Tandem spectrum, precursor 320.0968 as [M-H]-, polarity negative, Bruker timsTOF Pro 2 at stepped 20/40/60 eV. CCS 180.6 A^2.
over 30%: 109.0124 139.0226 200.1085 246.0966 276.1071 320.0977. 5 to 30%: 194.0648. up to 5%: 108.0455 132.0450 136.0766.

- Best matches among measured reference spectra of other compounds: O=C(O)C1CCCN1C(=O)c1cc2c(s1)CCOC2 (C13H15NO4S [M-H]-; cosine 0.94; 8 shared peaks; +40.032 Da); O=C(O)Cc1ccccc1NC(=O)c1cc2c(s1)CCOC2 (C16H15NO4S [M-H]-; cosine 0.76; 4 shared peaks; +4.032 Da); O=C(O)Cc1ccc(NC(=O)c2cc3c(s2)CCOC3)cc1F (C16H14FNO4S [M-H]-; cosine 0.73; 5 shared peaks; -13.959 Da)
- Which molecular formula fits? C16H19NO4S
- Ring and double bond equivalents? 8
- Substructure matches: carboxylic acid, amide, pyrrolidine, thiophene
- Suggested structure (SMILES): C1(C(=O)O)C2CCCC2CN1C(=O)c1cc2c(s1)CCOC2
